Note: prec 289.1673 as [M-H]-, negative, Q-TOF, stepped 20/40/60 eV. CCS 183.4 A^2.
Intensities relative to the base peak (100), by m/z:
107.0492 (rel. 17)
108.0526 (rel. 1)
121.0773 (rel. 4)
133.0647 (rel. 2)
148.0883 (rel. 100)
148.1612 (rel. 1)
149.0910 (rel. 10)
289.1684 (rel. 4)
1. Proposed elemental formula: C15H22N4O2
2. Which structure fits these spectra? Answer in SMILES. CCOC1CC(NC(=O)Nc2cnc(CC3CC3)nc2)C1
